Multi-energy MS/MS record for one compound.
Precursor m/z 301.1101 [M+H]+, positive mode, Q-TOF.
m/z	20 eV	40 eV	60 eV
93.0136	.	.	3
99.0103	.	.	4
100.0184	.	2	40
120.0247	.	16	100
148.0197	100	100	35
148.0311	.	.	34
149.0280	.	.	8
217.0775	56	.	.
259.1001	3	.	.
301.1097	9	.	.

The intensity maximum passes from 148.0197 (C8H3FNO+) at low energy to 120.0247 (C7H3FN+) at high energy.
Question: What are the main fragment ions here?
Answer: 217.0775 C12H10FN2O+; 148.0197 C8H3FNO+; 120.0247 C7H3FN+; 100.0184 C7H2N+
Question: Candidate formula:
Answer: C15H13FN4O2
Question: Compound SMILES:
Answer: n1c(C2CCCN2C(=O)c2ccc(F)c(C#N)c2)noc1C
